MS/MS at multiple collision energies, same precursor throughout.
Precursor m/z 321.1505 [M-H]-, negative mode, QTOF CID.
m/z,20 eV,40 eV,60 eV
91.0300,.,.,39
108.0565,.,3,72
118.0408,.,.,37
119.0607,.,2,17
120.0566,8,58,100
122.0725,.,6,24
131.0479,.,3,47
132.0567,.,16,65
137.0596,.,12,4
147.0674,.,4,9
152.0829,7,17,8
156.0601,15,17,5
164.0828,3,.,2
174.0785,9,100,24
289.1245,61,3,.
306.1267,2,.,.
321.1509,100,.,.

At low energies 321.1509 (C14H21N6OS-) dominates the spectrum; 120.0566 (C6H6N3-) does so at high energies.
Molecular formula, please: C14H22N6OS. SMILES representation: COC1CC(c2nc(C)n[nH]2)N(c2nc(C(C)(C)C)ns2)C1. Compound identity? 3-tert-butyl-5-[(2S,4R)-4-methoxy-2-(3-methyl-1H-1,2,4-triazol-5-yl)pyrrolidin-1-yl]-1,2,4-thiadiazole.
